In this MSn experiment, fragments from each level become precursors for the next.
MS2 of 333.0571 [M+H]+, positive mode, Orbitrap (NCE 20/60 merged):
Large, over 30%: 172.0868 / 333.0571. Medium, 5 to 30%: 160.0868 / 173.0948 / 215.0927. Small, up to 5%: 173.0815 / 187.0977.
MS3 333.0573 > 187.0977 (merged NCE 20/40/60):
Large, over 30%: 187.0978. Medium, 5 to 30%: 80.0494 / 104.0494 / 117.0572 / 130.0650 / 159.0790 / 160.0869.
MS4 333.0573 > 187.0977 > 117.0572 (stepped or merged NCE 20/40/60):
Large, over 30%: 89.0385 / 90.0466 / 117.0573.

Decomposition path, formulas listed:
C15H14ClN4OS+ -(C5H3ClOS)-> C10H11N4+
formula: C15H13ClN4OS
smiles: Cn1nc(-c2ccncc2)cc1CNC(=O)c1ccc(Cl)s1
